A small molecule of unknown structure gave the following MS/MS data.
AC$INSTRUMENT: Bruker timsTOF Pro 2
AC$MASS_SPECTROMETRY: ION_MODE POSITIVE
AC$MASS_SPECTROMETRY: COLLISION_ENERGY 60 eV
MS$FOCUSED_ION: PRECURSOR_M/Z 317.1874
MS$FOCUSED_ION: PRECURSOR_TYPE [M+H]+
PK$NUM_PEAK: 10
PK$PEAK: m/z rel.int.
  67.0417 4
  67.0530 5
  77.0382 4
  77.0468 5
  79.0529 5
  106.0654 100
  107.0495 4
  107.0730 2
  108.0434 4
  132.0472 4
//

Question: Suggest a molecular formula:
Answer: C18H24N2O3
Question: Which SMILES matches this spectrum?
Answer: CCC(CO)NC(=O)Cc1ccc(NC(=O)C2CC=CC2)cc1
